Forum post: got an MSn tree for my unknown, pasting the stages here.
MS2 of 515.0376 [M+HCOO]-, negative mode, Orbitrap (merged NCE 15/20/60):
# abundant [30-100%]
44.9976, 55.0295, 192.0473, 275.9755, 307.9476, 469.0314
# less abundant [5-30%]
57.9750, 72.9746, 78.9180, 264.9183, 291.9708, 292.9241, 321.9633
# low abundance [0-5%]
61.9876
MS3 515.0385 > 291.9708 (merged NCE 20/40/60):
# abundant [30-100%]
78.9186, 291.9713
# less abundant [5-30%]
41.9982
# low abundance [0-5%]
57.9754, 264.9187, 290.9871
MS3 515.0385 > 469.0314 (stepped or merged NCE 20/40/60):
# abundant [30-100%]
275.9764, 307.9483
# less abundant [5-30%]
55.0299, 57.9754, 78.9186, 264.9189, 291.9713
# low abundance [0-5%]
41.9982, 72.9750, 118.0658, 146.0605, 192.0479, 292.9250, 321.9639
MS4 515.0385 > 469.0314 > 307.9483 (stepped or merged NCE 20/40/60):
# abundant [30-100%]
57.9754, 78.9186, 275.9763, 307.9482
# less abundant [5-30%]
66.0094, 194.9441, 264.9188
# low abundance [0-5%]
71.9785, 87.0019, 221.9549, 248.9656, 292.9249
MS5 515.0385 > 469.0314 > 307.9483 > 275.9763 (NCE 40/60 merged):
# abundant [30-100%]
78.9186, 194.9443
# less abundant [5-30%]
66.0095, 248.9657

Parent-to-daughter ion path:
C22H20BrN4O4S- -(CH2O2)-> C21H18BrN4O2S- -(C10H11NO)-> C11H7BrN3OS- -(S)-> C11H7BrN3O-
Deduce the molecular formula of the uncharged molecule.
C21H19BrN4O2S
Proposed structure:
CC(NC(=O)CSc1nnc(-c2cc3cc(Br)ccc3o2)n1C)c1ccccc1
